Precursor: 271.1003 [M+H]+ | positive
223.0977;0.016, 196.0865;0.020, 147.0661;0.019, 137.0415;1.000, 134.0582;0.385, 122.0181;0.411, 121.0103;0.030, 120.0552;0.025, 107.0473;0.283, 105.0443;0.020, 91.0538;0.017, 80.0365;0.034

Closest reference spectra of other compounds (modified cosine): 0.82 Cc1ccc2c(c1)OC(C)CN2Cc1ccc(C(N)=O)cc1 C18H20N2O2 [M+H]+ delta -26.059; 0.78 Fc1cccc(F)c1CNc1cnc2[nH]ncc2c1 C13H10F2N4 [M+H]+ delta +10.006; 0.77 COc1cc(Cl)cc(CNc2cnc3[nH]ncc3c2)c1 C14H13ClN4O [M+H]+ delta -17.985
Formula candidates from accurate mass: C13H16ClFN2O (-1.8 ppm), C14H14N4S (-3.3 ppm), C15H20Cl2 (-4.4 ppm), C8H19ClN4O2S (+4.8 ppm), C14H11FN4O (+4.9 ppm); 13 CHNOPSFCl formulas within 5 ppm
So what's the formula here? C14H14N4S
Report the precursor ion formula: C14H15N4S+
Peak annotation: 137.0415 C8H9S+, 134.0582 C6H6N4+, 122.0181 C7H6S+, 121.0103 C7H5S+
Putative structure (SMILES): CSc1ccc(CNc2cnc3[nH]ncc3c2)cc1
Instrument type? Orbitrap ID-X
Which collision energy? 60% (normalized)
